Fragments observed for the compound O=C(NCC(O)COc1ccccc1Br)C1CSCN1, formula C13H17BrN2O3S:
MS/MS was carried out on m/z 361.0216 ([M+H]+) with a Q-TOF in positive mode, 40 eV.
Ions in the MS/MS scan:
74.0584	44
88.0218	999
102.0547	66
120.0549	28
131.0489	179
132.0575	280
184.9600	45
189.0699	33
210.9753	57
212.9720	79
246.0149	92
Ion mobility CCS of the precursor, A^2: 170.4
